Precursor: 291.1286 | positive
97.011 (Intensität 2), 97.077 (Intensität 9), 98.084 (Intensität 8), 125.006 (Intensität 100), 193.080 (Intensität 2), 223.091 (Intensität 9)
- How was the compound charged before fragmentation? [M+H]+
- Which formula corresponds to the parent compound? C14H18N4OS
- What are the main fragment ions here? 223.091 C11H15N2OS+, 125.006 C6H5OS+, 97.077 C5H9N2+
- Identify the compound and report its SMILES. c1cc(C(=O)N2CCN(C)C(c3ncc[nH]3)C2)sc1C
- Instrument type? Bruker timsTOF Pro 2
- CE: 40 eV
